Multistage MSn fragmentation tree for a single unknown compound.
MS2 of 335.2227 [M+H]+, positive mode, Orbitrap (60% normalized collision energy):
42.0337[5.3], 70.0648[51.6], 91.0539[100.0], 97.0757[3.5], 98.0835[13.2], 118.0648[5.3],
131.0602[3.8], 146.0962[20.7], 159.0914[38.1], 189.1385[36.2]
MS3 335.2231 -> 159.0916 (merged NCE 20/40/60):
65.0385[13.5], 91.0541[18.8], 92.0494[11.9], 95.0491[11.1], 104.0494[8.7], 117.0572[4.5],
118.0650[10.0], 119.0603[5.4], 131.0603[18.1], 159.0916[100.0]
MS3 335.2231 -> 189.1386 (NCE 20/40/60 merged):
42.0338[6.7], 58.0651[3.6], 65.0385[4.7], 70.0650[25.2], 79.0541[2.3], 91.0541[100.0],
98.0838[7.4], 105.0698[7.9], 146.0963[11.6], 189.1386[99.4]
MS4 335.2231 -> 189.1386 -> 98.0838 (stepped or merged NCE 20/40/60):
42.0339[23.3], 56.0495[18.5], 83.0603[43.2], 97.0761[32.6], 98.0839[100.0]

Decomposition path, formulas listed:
C21H27N4+ -(C11H16N2)-> C10H11N2+
C21H27N4+ -(C9H10N2)-> C12H17N2+ -(C7H7)-> C5H10N2+
Question: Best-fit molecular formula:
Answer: C21H26N4
Question: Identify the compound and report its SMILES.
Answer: CCn1c(CN2CCN(Cc3ccccc3)CC2)nc2ccccc21
